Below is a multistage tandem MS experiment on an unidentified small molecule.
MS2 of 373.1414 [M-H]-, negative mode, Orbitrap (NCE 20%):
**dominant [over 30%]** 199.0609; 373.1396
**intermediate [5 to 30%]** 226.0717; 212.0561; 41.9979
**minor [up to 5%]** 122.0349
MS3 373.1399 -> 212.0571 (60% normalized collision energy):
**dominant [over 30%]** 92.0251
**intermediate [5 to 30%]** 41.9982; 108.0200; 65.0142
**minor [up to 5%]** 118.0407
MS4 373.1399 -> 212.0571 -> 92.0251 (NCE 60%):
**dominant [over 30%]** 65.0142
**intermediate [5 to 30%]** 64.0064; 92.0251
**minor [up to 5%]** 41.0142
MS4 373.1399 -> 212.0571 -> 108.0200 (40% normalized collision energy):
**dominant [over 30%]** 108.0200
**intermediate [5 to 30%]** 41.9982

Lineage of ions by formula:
C20H17N6O2- -(C10H11NO)-> C10H6N5O- -(C6H4N2O)-> C4H2N3-
Formula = C20H18N6O2
Class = Anilides
Smiles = Cc1ccc(C)c(NC(=O)Cn2cnc(-c3noc(-c4ccncc4)n3)c2)c1
